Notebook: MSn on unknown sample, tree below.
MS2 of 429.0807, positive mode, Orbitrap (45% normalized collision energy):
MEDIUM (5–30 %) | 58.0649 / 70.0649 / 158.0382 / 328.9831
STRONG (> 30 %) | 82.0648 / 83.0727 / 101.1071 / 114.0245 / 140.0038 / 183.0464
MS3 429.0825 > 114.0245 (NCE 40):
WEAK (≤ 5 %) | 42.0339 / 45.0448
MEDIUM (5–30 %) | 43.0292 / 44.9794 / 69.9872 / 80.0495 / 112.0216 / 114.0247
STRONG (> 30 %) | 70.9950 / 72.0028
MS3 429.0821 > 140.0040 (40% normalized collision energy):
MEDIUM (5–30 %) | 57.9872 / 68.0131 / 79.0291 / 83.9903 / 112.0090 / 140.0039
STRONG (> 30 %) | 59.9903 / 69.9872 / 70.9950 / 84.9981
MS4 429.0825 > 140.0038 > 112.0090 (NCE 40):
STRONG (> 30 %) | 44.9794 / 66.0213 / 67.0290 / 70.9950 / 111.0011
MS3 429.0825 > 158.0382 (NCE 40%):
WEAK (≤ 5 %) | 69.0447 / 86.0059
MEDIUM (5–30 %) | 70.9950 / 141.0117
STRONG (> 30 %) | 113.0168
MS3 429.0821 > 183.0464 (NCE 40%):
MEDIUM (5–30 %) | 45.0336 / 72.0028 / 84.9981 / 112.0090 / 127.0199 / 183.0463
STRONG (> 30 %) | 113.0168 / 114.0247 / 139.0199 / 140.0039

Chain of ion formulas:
C17H22ClN4O3S2+ -(C13H16ClN2O3S)-> C4H6N2S+
1. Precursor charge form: [M+H]+
2. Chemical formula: C17H21ClN4O3S2
3. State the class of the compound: Benzenesulfonamides
4. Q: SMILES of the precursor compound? Cc1c(Cl)cccc1S(=O)(=O)Nc1nc(CC(=O)N2CCN(C)CC2)cs1
